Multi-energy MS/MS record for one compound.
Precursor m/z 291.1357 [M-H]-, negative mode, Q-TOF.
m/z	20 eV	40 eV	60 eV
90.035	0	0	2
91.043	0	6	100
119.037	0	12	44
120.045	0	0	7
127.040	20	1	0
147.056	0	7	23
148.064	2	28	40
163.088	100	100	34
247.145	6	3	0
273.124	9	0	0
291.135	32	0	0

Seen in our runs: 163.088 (C9H11N2O-) tops the low-energy scan, 91.043 (C6H5N-) tops the high-energy scan.
Question: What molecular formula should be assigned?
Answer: C15H20N2O4
Question: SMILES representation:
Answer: CN(C)C(=O)c1ccc(NC(=O)CC(C)(C)C(=O)O)cc1
